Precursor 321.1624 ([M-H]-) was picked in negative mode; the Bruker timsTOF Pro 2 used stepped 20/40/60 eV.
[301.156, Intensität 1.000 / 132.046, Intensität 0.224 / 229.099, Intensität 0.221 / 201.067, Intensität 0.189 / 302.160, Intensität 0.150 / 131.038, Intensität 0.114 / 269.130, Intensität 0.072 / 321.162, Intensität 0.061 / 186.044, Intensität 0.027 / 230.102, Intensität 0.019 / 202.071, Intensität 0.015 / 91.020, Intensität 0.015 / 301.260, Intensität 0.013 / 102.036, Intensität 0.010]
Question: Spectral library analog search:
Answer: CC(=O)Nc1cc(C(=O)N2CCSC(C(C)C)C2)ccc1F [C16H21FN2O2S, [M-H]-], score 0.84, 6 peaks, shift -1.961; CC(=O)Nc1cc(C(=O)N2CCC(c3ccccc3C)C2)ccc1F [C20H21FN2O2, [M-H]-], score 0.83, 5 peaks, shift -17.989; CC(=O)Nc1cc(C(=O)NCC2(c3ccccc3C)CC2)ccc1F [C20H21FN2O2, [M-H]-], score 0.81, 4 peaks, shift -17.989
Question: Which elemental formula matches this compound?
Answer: C17H23FN2O3
Question: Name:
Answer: 3-acetamido-4-fluoro-N-(3-methoxy-2,2,3-trimethylcyclobutyl)benzamide
Question: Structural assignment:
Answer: COC1(C)CC(NC(=O)c2ccc(F)c(NC(C)=O)c2)C1(C)C
